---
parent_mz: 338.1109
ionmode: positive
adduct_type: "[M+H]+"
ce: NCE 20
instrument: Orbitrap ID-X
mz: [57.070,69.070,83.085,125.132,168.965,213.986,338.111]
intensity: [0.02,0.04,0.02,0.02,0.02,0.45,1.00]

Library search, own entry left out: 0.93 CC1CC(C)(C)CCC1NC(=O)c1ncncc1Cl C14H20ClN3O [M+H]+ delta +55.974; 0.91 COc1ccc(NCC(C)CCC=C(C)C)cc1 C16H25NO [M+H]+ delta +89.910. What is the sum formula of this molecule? C17H24BrNO. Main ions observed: 213.986 C8H9BrNO+, 69.070 C5H9+. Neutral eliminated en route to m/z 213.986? C9H16. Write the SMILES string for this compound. CC1CC(NC(=O)Cc2ccc(Br)cc2)CC(C)(C)C1.
